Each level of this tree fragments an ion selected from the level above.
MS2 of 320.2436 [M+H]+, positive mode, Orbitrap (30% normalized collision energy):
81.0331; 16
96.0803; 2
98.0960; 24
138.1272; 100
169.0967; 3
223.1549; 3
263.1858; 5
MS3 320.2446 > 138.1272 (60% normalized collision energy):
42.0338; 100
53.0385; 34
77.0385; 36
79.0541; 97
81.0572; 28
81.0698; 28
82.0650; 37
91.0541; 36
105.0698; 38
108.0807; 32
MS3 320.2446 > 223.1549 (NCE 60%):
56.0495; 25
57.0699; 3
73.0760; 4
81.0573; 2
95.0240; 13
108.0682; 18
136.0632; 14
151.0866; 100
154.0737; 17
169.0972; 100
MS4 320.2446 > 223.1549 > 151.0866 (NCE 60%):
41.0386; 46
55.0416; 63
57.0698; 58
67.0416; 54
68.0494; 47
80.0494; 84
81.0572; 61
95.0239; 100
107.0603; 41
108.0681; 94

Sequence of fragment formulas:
C17H30N5O+ -(C8H14N4O)-> C9H16N+
C17H30N5O+ -(C6H11N)-> C11H19N4O+ -(C3H8N2)-> C8H11N2O+
Question: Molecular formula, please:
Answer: C17H29N5O
Question: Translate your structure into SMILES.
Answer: CC1(C)CC(=NNC(=O)c2cc(C(C)(C)C)[nH]n2)CC(C)(C)N1
